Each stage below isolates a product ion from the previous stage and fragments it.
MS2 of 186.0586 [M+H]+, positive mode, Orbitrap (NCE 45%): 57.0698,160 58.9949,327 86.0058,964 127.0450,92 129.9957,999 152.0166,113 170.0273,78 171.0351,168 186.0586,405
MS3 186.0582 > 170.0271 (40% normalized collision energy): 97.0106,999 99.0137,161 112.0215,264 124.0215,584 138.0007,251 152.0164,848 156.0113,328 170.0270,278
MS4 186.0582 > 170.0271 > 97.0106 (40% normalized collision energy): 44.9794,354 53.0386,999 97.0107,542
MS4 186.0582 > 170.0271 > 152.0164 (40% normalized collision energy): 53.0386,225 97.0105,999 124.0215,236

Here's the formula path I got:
C8H12NO2S+ -(CH4)-> C7H8NO2S+ -(H2O)-> C7H6NOS+
Question: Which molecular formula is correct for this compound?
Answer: C8H11NO2S
Question: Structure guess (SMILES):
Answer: C(=O)(O)c1scnc1C(C)(C)C
